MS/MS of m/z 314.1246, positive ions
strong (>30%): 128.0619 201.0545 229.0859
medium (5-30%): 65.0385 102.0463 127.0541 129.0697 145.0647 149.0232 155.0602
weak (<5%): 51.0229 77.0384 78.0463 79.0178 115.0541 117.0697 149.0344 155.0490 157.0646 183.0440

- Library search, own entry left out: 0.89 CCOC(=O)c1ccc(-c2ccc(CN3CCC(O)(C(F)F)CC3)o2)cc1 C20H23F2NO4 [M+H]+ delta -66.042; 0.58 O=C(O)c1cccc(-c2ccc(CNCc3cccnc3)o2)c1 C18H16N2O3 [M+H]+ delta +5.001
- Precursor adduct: [M+H]+
- Which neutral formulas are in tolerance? C15H15N5O3 (-0.5 ppm), C14H23Cl2F2N (-0.8 ppm), C9H16N9O2P (+2.8 ppm), C10H15F4N5O2 (+3.6 ppm), C12H21F2NO4S (+4.4 ppm); 19 CHNOPSFCl formulas within 5 ppm
- Predicted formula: C15H15N5O3
- Exercise: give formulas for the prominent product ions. 229.0859 C14H13O3+; 201.0545 C12H9O3+; 145.0647 C10H9O+; 129.0697 C10H9+; 128.0619 C10H8+; 127.0541 C10H7+; 102.0463 C8H6+; 65.0385 C5H5+
- Resolved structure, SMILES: CCOC(=O)c1ccc(-c2ccc(CNc3nn[nH]n3)o2)cc1
- MS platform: Orbitrap ID-X, MSn scans merged into one pseudo-MS2
- Collision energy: NCE 20/30/40/60 merged
